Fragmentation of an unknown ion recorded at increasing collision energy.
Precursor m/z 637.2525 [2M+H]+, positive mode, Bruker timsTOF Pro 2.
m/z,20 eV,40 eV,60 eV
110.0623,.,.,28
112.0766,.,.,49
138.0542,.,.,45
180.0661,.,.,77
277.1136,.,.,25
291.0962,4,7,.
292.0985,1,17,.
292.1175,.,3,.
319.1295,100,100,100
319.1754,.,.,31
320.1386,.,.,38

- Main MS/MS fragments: 319.1295 C16H19N2O5+, 180.0661 C9H10NO3+, 138.0542 C7H8NO2+, 112.0766 C6H10NO+
- Proposed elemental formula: C16H18N2O5
- Any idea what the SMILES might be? Cc1cc(OCC(=O)O)ccc1NC(=O)Cc1c(C)noc1C
